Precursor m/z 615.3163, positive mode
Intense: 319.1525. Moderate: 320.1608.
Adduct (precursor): [2M+Na]+
Identify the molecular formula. C17H20N4O
MS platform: Bruker timsTOF Pro 2
Which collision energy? 60 eV
CCS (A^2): 245.2
